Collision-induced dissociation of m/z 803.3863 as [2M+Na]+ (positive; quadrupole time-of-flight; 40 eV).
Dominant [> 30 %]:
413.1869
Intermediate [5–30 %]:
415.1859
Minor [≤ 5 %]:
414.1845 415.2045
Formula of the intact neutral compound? C21H30N2O3S
Exercise: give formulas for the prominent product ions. 413.1869 C21H30N2NaO3S+
Sum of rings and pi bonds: 8
